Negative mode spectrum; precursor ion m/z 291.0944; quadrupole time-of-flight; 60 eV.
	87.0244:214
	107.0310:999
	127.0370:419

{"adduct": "[M-H]-", "candidate_formulas": "C15H14F2N2O2 (-2.3 ppm), C10H17FN4O3S (+3.9 ppm), C11H10F2N8 (+6.9 ppm), C7H15F3N4O5 (+7.6 ppm); 39 CHNOPSFCl formulas within 10 ppm", "formula": "C15H14F2N2O2", "fragments": "127.0370 C7H5F2-; 87.0244 C7H3-", "groups": "amide, benzene ring, pyridine, aryl fluoride", "smiles": "Cc1cc(=O)n(C)cc1NC(=O)Cc1cc(F)ccc1F", "name": "2-(2,5-difluorophenyl)-N-(1,4-dimethyl-6-oxo-1,6-dihydropyridin-3-yl)acetamide"}
